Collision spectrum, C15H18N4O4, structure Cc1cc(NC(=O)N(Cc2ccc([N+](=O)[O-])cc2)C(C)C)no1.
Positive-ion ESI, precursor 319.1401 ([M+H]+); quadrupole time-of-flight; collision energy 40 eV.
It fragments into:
72.0448 7
77.0389 3
78.0468 100
89.0385 5
98.0479 3
99.0556 46
105.0575 3
106.0416 90
125.0349 28
132.0445 3
136.0398 76
145.0766 11
151.0507 2
162.0426 6
179.0456 14
234.0877 7
